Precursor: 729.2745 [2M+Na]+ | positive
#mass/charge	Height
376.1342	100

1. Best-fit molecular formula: C18H21F2NO4
2. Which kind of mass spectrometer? Bruker timsTOF Pro 2
3. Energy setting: 20 eV
4. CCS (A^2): 266.0
